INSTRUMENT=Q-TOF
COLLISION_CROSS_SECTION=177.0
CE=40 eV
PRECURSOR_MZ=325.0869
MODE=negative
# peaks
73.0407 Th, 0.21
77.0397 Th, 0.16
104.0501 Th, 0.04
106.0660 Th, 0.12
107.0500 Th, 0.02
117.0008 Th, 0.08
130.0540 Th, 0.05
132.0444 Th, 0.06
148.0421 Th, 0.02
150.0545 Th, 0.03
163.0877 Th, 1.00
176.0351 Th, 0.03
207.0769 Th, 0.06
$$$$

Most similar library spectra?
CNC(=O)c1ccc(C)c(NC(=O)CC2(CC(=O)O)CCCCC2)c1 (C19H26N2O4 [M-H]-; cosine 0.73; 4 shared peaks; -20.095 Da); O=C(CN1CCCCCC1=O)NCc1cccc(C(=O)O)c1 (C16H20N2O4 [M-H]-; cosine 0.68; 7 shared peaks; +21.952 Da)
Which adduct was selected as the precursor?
[M-H]-
Anyone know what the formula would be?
C14H18N2O5S
Note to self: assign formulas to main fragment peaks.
163.0877 C9H11N2O-; 117.0008 C4H5O2S-; 106.0660 C7H8N-; 77.0397 C6H5-; 73.0407 C2H5N2O-
Record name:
3-({[(1,1-dioxo-1lambda6-thiolan-3-yl)(methyl)carbamoyl]amino}methyl)benzoic acid
Structural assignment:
CN(C(=O)NCc1cccc(C(=O)O)c1)C1CCS(=O)(=O)C1
